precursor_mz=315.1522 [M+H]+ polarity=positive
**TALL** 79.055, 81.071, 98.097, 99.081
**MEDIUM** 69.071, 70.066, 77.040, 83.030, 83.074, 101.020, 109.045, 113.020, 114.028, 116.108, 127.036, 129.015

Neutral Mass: 314.1442
Formula: C15H20F2N2O3
Fragments: 127.036 C7H5F2+; 116.108 C6H14NO+; 101.020 C5H3F2+; 99.081 C6H11O+; 98.097 C6H12N+; 83.074 C5H9N+; 81.071 C6H9+; 70.066 C4H8N+
Rdbe: 6
Smiles: CC(NC(=O)NCCOc1ccc(F)cc1F)C1CCCO1
Name: 1-[2-(2,4-difluorophenoxy)ethyl]-3-[1-(oxolan-2-yl)ethyl]urea
Instrument: Bruker timsTOF Pro 2
Collision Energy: 60 eV
Ccs: 168.9
